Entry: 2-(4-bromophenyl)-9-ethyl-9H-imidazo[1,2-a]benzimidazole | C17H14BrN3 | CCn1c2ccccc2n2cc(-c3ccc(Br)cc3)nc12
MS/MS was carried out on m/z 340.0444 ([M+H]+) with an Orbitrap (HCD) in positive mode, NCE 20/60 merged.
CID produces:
abundant [30-100%]: 340.0439 [C17H15BrN3+] / 233.0946 [C15H11N3+]
less abundant [5-30%]: 312.0127 [C15H11BrN3+] / 311.0051 [C15H10BrN3+] / 232.0868 [C15H10N3+]
low abundance [0-5%]: 261.1259 [C17H15N3+] / 246.1023 [C16H12N3+] / 168.9646
